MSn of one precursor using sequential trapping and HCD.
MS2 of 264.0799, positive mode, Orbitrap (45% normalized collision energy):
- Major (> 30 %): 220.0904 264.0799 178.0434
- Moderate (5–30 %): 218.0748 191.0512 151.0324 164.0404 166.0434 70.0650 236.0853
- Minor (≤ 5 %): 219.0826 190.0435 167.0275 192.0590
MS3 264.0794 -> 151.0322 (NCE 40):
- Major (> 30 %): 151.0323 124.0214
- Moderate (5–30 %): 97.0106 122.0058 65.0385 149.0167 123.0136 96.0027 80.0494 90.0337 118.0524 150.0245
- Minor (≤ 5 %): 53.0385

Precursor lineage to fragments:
C12H14N3O2S+ -(C5H7NO2)-> C7H7N2S+
- Which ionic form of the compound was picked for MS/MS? [M+H]+
- Which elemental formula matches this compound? C12H13N3O2S
- Can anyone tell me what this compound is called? 1-{6-methylthieno[2,3-d]pyrimidin-4-yl}pyrrolidine-2-carboxylic acid
- Top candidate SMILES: O=C(O)C1CCCN1c1ncnc2sc(C)cc12
